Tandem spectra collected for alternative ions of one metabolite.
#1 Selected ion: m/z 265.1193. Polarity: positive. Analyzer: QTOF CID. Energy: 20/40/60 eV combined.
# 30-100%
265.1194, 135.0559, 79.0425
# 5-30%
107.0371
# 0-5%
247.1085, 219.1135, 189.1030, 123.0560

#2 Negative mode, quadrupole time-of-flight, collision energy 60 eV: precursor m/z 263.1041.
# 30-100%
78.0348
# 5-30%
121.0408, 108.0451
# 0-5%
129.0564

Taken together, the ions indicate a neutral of 264.1120 from 265.1193 as [M+H]+; 264.1114 from 263.1041 as [M-H]-.
Q: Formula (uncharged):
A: C13H16N2O4
Q: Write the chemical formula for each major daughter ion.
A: from the [M-H]- precursor, 129.0564 C6H9O3-, 121.0408 C6H5N2O-, 108.0451 C6H6NO-, 78.0348 C5H4N-
Q: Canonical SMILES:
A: O=C(NCC1(C(=O)O)CCOCC1)c1ccncc1
Q: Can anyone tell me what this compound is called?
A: 4-{[(pyridin-4-yl)formamido]methyl}oxane-4-carboxylic acid
